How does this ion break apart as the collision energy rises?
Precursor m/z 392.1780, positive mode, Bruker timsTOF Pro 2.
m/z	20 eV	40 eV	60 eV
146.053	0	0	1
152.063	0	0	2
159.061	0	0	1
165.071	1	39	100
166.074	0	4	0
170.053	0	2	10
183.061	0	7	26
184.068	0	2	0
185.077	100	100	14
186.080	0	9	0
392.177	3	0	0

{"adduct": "[M+H]+", "fragments": "185.077 C13H10F+, 183.061 C13H8F+", "formula": "C23H22FN3O2", "smiles": "O=C(NC(c1ccccc1)c1ccc(F)cc1)c1cc(N2CCOCC2)ccn1", "name": "N-[(4-fluorophenyl)(phenyl)methyl]-4-(morpholin-4-yl)pyridine-2-carboxamide"}
